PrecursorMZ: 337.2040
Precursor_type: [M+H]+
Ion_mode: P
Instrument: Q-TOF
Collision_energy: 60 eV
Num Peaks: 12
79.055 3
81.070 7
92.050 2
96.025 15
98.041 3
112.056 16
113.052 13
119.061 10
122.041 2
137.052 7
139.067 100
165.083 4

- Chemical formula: C17H25FN4O2
- Precursor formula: C17H26FN4O2+
- What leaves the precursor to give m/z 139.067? C10H18N2O2
- Connectivity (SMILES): COC1CCC(NC(=O)N2CCN(c3ncccc3F)CC2)CC1
- Give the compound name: 4-(3-fluoropyridin-2-yl)-N-(4-methoxycyclohexyl)piperazine-1-carboxamide
